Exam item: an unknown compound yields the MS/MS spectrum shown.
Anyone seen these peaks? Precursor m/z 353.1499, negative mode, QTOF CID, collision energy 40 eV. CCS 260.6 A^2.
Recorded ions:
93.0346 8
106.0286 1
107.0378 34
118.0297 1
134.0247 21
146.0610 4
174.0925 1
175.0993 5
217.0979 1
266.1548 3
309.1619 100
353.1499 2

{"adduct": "[M-H]-", "formula": "C20H22N2O4", "smiles": "c1ccc(CN2CCCCC2C(=O)Nc2ccc(O)c(C(=O)O)c2)cc1"}
